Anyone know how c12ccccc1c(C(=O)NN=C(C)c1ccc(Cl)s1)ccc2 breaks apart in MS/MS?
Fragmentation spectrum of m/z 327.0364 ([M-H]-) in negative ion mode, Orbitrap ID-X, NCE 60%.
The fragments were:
136.0092 100
81.9751 39
80.9797 14
231.0914 9
263.0635 8 C16H11N2S-
